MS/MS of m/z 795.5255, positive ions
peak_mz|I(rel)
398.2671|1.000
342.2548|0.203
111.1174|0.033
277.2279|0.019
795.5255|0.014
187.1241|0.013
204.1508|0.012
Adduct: [2M+H]+
Formula: C21H31N7O
Fragments: 398.2671 C21H32N7O+, 111.1174 C8H15+
Rdbe: 10
Smiles: C(=O)(NCC12CCCC1CN(c1ccc3nnnn3n1)C2)C1(C)CCCCCC1
Instrument: Bruker timsTOF Pro 2
Collision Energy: 20/40/60 eV combined
Ccs: 283.3
